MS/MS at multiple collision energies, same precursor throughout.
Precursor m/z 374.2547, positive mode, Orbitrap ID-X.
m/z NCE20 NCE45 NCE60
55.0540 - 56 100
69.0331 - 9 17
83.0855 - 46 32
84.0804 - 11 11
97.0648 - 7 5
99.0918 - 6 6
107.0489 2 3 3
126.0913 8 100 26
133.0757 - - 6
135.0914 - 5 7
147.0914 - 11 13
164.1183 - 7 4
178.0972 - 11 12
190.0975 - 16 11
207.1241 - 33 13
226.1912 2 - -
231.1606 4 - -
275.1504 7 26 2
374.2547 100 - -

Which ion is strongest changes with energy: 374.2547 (C20H32N5O2+) at the low end, 55.0540 (C4H7+) at the high end.
How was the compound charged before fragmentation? [M+H]+
What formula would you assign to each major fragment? 275.1504 C14H19N4O2+; 207.1241 C10H15N4O+; 190.0975 C10H12N3O+; 178.0972 C9H12N3O+; 147.0914 C9H11N2+; 126.0913 C7H12NO+; 84.0804 C5H10N+; 83.0855 C6H11+
Best-fit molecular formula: C20H31N5O2
Which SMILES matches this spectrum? C1C(CNC(=O)C2CC2)C(c2cncn2C)CN1C(=O)N1CCC(C)CC1
